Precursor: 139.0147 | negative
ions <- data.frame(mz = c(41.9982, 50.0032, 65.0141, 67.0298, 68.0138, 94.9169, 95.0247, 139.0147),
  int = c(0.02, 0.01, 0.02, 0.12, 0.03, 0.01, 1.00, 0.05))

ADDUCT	[M-H]-
NEUTRAL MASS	140.0222
FORMULA	C5H4N2O3
FRAGMENTS	95.0247 C4H3N2O-; 67.0298 C3H3N2-
NEUTRAL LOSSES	CO2 (carbon dioxide) to 95.0247
SMILES	O=C(O)c1c[nH]c(=O)cn1
INSTRUMENT	Orbitrap ID-X
COLLISION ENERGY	NCE 30
